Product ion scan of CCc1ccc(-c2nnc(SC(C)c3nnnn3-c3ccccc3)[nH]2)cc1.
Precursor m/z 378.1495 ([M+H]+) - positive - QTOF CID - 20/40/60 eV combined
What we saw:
[[232.0917,100](C12H14N3S+) [132.0816,26] [145.0769,9] [206.0756,8](C10H12N3S+) [117.0581,5] [378.1507,4](C19H20N7S+) [174.1037,3](C10H12N3+) [131.0717,2] [217.0675,2](C11H11N3S+)]
